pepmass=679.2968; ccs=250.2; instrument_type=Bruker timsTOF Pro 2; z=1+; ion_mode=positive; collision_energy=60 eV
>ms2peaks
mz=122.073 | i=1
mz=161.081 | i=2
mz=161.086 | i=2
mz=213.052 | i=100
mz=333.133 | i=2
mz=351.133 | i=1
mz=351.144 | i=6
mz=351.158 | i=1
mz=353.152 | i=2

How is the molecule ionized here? [2M+Na]+. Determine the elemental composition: C17H20N4O3. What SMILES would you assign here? CC1(C)Cc2ccc(C(=O)NCCNc3ncccn3)c(O)c2O1.
